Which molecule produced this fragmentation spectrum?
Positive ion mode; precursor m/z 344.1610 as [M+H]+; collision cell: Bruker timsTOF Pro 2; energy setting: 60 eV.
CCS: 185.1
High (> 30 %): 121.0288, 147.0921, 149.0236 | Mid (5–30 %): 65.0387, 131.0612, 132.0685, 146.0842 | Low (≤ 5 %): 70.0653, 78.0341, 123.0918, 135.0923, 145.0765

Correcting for [M+H]+, the parent compound comes out at 344.1610 - 1.0073 = 343.1537 Da.
Got 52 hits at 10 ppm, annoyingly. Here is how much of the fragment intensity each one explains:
C18H21N3O4 +1.5 ppm, 100%
C15H22FN3O5 -1.8 ppm, 100%
C13H22ClN7O2 +4.0 ppm, 100%
C12H22N7O3P +4.5 ppm, 100%
C11H18FN9O3 +6.0 ppm, 100%
Result: C18H21N3O4 (+1.5 ppm, RDBE 10). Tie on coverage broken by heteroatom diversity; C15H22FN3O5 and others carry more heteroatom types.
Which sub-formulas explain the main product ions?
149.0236 C8H5O3+, loss of C10H17N3O
147.0921 C9H11N2+, loss of C9H11NO4
146.0842 C9H10N2+, loss of C9H12NO4
132.0685 C8H8N2+, loss of C10H14NO4
131.0612 C8H7N2+, loss of C10H15NO4
123.0918 C7H11N2+, loss of C11H11NO4
121.0288 C7H5O2+, loss of C11H17N3O2
78.0341 C5H4N+, loss of C13H18N2O4
65.0387 C5H5+, loss of C13H17N3O4
All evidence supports C18H21N3O4 with the connectivity COC1CC(c2nc(C)c(C)[nH]2)N(C(=O)c2ccc3c(c2)OCO3)C1.
